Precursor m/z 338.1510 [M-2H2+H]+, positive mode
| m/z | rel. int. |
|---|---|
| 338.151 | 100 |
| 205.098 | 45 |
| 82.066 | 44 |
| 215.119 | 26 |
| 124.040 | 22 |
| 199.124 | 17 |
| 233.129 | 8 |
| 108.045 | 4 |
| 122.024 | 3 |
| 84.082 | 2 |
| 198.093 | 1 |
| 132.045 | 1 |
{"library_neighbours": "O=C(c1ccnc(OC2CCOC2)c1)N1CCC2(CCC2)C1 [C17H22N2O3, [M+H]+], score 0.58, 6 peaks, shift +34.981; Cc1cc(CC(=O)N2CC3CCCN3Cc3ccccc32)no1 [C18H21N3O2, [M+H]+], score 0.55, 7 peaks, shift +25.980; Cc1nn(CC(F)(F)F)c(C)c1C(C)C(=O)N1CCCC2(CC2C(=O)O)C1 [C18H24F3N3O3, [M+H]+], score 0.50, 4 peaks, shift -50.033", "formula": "C19H23N3O3", "precursor_ion": "C19H20N3O3+", "smiles": "C1c2ccccc2CC2CCC1C2NC(=O)CN1CCC(=O)NC1=O", "name": "2-(2,4-dioxo-1,3-diazinan-1-yl)-N-{tricyclo[8.2.1.0,3,8]trideca-3,5,7-trien-13-yl}acetamide", "instrument": "Bruker timsTOF Pro 2", "collision_energy": "20 eV", "ccs": "183.4"}
